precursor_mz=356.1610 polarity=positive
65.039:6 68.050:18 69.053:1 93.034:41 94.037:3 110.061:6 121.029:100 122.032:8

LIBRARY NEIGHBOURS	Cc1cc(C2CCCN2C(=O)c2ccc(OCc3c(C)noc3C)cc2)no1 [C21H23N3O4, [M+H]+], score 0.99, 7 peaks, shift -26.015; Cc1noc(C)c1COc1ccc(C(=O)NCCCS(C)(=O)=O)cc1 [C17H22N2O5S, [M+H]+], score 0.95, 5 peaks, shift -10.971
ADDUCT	[M+H]+
NEUTRAL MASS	355.1532
CANDIDATE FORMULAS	C13H27Cl2N5O2 (-1.3 ppm), C19H21N3O4 (+1.5 ppm), C11H26ClN7O2S (-5.6 ppm), C16H25N3O4S (-8.0 ppm); 59 CHNOPSFCl formulas within 10 ppm
FORMULA	C19H21N3O4
RDBE	11
GROUPS	amide; benzene ring
SMILES	C(c1cc(C)on1)N(C)C(=O)c1ccc(OCc2c(C)noc2C)cc1
NAME	4-[(3,5-dimethyl-1,2-oxazol-4-yl)methoxy]-N-methyl-N-[(5-methyl-1,2-oxazol-3-yl)methyl]benzamide
INSTRUMENT	Bruker timsTOF Pro 2
COLLISION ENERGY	60 eV
CCS	192.2
